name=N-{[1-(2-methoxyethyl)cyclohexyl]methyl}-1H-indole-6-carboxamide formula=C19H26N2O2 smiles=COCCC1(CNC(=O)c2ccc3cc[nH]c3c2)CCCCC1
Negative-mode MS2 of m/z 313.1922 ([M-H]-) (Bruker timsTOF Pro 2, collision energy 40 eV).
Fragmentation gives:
115.0425:13[C8H5N-] 116.0501:51[C8H6N-] 143.0371:3[C9H5NO-] 171.0560:76[C10H7N2O-] 281.1655:2[C18H21N2O-] 313.1930:100[C19H25N2O2-]
